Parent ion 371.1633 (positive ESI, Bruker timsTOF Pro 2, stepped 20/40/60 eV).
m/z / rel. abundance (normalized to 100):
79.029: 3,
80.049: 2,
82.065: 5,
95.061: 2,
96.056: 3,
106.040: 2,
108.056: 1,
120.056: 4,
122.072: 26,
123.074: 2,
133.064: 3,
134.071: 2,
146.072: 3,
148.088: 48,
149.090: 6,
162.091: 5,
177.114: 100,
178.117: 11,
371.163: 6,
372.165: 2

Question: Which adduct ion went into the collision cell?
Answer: [M+H]+
Question: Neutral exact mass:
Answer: 370.1554
Question: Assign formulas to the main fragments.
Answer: 146.072 C8H8N3+, 122.072 C6H8N3+, 120.056 C6H6N3+, 96.056 C4H6N3+, 82.065 C5H8N+, 79.029 C4H3N2+
Question: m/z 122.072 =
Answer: C6H8N3+
Question: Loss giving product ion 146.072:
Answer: C10H12FN3O2
Question: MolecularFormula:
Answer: C18H19FN6O2
Question: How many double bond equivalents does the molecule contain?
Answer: 12
Question: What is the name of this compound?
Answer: 2-[4-({3-[(4-fluorophenoxy)methyl]-1,2,4-oxadiazol-5-yl}methyl)piperazin-1-yl]pyrimidine
Question: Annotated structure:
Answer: Fc1ccc(OCc2noc(CN3CCN(c4ncccn4)CC3)n2)cc1
